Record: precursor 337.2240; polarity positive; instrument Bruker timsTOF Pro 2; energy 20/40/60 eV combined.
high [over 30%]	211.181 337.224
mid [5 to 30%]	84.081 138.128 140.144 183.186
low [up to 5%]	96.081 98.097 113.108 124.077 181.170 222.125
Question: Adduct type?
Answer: [M+H]+
Question: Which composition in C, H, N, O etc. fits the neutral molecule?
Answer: C17H28N4O3
Question: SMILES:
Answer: Cc1cc(NC(=O)CN(C)C2CCCN(CC(C)(C)C)C2=O)no1
Question: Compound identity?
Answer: 2-{[1-(2,2-dimethylpropyl)-2-oxopiperidin-3-yl](methyl)amino}-N-(5-methyl-1,2-oxazol-3-yl)acetamide
